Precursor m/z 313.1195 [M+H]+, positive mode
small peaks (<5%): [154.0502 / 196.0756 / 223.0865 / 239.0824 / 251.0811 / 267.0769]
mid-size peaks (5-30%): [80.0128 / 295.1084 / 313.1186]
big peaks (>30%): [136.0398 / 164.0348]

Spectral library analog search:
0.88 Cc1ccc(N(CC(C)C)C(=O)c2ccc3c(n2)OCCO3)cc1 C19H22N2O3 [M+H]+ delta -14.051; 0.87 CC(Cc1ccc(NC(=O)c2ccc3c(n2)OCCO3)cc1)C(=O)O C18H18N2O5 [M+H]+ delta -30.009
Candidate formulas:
C17H16N2O4 (+3.9 ppm), C12H22FO6P (-5.1 ppm), C13H22ClFO5 (-5.6 ppm), C22H16O2 (-9.0 ppm), C13H18FN4O2P (-9.3 ppm); 51 CHNOPSFCl formulas within 10 ppm
Empirical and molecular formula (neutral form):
C17H16N2O4
Identify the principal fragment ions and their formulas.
295.1084 C17H15N2O3+, 267.0769 C15H11N2O3+, 239.0824 C14H11N2O2+, 164.0348 C8H6NO3+, 136.0398 C7H6NO2+, 80.0128 C4H2NO+
Write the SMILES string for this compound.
O=C(Nc1cccc2c1OCCC2)c1ccc2c(n1)OCCO2
Instrument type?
Bruker timsTOF Pro 2
Which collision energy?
stepped 20/40/60 eV
CCS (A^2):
171.1
